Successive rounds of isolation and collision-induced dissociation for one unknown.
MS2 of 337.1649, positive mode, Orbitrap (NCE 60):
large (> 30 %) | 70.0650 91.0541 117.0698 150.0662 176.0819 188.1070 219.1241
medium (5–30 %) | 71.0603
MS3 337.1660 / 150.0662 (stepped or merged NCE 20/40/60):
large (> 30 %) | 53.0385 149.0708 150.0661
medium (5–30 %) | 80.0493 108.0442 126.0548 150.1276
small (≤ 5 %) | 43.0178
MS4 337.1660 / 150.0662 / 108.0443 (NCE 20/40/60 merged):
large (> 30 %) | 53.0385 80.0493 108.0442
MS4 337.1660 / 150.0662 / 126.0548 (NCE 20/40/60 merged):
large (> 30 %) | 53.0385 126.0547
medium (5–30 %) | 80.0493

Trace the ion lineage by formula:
C19H21N4O2+, minus C12H13NO gives C7H8N3O+, minus CH2N2 gives C6H6NO+
adduct: [M+H]+
formula: C19H20N4O2
smiles: N1(C(=O)Cc2ccccc2)CCN(c2nc3nc(C)ccc3o2)CC1
